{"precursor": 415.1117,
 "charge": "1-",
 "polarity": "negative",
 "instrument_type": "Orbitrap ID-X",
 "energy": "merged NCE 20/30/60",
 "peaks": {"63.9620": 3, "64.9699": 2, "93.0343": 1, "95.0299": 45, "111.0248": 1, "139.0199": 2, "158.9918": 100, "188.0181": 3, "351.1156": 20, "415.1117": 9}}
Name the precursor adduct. [M-H]-
Q: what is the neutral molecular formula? C21H21FN2O4S
Deduced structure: CN(C1CCc2c(CC(=O)O)c3ccccc3n2C1)S(=O)(=O)c1ccc(F)cc1
